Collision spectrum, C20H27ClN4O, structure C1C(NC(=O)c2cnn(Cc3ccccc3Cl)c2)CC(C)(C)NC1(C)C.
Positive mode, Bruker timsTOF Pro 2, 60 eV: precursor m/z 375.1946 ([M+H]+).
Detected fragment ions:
219.0328;94
125.0159;999
123.1179;24
81.0711;62
